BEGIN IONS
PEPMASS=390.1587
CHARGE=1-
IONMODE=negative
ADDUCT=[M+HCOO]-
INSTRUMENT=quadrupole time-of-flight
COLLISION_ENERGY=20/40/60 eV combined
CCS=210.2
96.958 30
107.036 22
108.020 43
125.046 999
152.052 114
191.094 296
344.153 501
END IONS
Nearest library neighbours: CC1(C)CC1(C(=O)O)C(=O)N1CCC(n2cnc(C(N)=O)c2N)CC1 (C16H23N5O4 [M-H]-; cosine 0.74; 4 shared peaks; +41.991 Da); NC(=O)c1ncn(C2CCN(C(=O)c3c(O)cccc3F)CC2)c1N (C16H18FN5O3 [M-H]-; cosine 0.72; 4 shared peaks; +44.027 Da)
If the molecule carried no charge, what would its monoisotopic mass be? 345.1601
Formula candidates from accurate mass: C18H24N3O2P (-0.3 ppm), C17H20FN5O2 (+1.1 ppm), C12H21ClFN9 (+3.6 ppm), C20H19N5O (+4.5 ppm), C12H20F5N5O (+4.9 ppm); 47 CHNOPSFCl formulas within 10 ppm
What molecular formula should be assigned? C17H20FN5O2
Ion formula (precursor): C18H21FN5O4-
Neutral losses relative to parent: CH2O2 (formic acid from the adduct) to 344.153
Groups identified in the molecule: amide; benzene ring; piperidine; imidazole; aryl fluoride
Write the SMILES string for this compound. C1CC(n2cnc(C(N)=O)c2N)CCN1C(=O)c1cccc(C)c1F
Record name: 5-amino-1-[1-(2-fluoro-3-methylbenzoyl)piperidin-4-yl]-1H-imidazole-4-carboxamide
